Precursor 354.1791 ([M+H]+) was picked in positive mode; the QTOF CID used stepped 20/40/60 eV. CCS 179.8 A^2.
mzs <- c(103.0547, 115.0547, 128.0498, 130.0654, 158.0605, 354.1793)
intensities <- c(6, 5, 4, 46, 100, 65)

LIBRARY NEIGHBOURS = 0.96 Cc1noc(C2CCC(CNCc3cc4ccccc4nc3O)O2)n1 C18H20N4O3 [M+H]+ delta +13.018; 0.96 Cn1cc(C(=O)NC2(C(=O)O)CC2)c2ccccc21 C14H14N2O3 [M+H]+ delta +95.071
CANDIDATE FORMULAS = C13H28FN5OS2 (-0.3 ppm), C18H22F3N3O (+0.9 ppm), C18H25F2N3S (-5.4 ppm), C11H25FN7O3P (-6.3 ppm), C12H25ClFN7O2 (-6.8 ppm); 45 CHNOPSFCl formulas within 10 ppm
FORMULA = C18H22F3N3O
FRAGMENTS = 158.0605 C10H8NO+; 130.0654 C9H8N+; 128.0498 C9H6N+
GROUPS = tertiary amine; benzene ring; pyridine; piperazine; trifluoromethyl
SMILES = CC1(C)CN(CC(F)(F)F)CCN1Cc1cc2ccccc2[nH]c1=O
